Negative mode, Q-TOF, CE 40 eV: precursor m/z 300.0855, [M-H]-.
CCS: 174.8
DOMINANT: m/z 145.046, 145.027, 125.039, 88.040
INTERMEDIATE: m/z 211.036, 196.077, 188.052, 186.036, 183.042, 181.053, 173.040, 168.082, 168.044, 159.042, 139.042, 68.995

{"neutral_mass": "301.0926", "candidate_formulas": "C14H14F3NO3 (+0.7 ppm), C9H15ClF3N5O (+3.5 ppm), C7H20ClN7S2 (+5.9 ppm), C7H17F2N7S2 (-9.0 ppm); 42 CHNOPSFCl formulas within 10 ppm", "formula": "C14H14F3NO3", "fragments": "168.044 C11H6NO-; 145.046 C10H6F-; 145.027 C7H4F3-; 125.039 C10H5-; 88.040 C3H6NO2-", "smiles": "CC(NC(=O)C1CC1c1ccccc1C(F)(F)F)C(=O)O"}
